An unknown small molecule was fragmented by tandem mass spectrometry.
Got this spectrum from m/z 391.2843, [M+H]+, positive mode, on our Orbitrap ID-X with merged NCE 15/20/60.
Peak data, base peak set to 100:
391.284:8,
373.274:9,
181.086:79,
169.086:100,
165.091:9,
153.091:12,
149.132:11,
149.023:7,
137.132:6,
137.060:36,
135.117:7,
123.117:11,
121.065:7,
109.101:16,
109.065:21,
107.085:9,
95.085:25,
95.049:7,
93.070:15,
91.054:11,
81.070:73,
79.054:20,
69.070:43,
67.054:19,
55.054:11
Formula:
C24H38O4
What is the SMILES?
COC1=C(OC)C(O)C(CC=C(C)CCC=C(C)CCC=C(C)C)C(C)C1=O
Structure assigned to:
antroquinonol
In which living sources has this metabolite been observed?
Taiwanofungus camphoratus
